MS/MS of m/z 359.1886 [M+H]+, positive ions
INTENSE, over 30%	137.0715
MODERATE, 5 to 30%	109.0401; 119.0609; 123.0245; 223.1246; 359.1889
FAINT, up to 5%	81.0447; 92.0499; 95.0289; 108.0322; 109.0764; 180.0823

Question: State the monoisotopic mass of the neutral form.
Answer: 358.1805
Question: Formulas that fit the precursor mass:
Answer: C10H25F2N8O2P (+2.0 ppm), C19H23FN4O2 (+2.3 ppm), C14H30O10 (-7.2 ppm), C21H26O5 (+9.2 ppm); 61 CHNOPSFCl formulas within 10 ppm
Question: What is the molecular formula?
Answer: C19H23FN4O2
Question: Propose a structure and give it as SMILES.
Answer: CCCc1[nH]ncc1C(=O)N1CCCN(C(=O)c2ccc(F)cc2)CC1
Question: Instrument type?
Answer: Bruker timsTOF Pro 2
Question: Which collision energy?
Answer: stepped 20/40/60 eV
Question: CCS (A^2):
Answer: 181.4
